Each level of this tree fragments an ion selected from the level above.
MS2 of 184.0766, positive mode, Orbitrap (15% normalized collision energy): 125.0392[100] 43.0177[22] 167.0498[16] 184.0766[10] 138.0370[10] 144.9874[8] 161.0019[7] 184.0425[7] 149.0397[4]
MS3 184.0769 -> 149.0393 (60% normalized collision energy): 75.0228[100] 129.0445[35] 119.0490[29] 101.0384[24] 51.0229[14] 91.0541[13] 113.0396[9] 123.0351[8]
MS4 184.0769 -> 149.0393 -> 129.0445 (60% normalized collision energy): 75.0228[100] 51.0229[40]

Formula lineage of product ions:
C9H11FNO2+ -(H5NO)-> C9H6FO+
Question: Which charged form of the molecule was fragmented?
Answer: [M+H]+
Question: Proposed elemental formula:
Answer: C9H10FNO2
Question: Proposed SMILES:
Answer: NC(CC(=O)O)c1cccc(F)c1
Question: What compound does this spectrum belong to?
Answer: 3-amino-3-(3-fluorophenyl)propanoic acid
